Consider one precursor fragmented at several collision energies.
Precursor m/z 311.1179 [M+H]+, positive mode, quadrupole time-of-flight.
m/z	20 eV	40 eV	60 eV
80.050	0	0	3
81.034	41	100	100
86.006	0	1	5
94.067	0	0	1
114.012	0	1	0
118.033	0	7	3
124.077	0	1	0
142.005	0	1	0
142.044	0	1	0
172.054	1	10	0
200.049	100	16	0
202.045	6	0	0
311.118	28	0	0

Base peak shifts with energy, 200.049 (C7H10N3O2S+) first, then 81.034 (C5H5O+) at the top of the ramp.
{"fragments": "200.049 C7H10N3O2S+, 81.034 C5H5O+", "formula": "C13H18N4O3S", "smiles": "COCCn1cnnc1SCC(=O)N(C)Cc1ccco1", "name": "N-[(furan-2-yl)methyl]-2-{[4-(2-methoxyethyl)-4H-1,2,4-triazol-3-yl]sulfanyl}-N-methylacetamide"}
